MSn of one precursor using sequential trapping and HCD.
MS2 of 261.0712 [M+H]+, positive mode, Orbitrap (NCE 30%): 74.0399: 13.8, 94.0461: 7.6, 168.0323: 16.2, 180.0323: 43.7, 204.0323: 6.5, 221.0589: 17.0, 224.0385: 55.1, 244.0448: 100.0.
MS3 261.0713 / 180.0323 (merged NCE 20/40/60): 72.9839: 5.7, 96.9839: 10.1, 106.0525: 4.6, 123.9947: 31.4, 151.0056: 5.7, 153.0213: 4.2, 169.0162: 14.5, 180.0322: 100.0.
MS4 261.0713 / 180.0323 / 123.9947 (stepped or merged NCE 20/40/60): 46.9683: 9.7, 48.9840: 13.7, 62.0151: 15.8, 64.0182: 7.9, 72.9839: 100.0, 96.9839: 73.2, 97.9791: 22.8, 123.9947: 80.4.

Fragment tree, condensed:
C10H12ClF2N4+, minus C2H5F2N gives C8H7ClN3+, minus C2H4N2 gives C6H3ClN+
Question: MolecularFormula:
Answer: C10H11ClF2N4
Question: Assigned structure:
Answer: Cc1nc(NCC(F)(F)CN)c(Cl)cc1C#N
